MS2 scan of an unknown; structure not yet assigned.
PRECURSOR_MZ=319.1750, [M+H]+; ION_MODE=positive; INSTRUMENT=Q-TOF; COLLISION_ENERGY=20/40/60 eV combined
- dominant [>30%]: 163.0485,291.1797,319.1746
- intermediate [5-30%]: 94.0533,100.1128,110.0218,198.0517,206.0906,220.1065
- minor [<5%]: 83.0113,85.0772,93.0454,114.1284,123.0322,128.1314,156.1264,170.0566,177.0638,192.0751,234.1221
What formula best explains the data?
C14H21F3N4O
Proposed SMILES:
CC(C)CN1CCN(Cc2ccn(CC(F)(F)F)n2)CC1=O
